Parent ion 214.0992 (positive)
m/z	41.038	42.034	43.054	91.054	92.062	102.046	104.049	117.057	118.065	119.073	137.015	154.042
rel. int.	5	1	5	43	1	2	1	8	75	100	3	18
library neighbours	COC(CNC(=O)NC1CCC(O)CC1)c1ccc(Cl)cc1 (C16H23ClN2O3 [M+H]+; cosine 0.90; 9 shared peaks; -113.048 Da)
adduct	[M+H]+
neutral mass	213.0920
candidate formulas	C11H16ClNO (-0.6 ppm), C9H12FN3O2 (+2.7 ppm), C6H13F2N3O3 (-2.7 ppm); 4 CHNOPSFCl formulas within 5 ppm
formula	C11H16ClNO
smiles	CC(C)NCC(O)c1ccccc1Cl
name	Clorprenaline
instrument	Orbitrap ID-X
collision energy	NCE 60
